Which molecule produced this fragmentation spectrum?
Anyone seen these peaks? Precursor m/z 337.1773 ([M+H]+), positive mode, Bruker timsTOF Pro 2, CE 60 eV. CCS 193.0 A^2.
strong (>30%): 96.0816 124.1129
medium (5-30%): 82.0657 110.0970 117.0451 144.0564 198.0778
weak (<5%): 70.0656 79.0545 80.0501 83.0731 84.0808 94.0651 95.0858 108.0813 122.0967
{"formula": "C18H20N6O", "smiles": "c1cnn(-c2ccc(-c3noc(C45CCCN(CCC4)C5)n3)cn2)c1"}
